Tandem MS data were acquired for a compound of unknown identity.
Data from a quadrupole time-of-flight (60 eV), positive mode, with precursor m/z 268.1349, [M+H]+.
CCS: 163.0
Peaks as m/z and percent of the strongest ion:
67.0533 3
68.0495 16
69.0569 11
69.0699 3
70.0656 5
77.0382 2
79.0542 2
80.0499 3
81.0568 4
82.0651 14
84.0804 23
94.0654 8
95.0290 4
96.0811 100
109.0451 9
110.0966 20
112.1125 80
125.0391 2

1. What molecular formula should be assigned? C14H18FNO3
2. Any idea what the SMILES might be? CC(C(=O)O)N1CCC(Oc2ccc(F)cc2)CC1
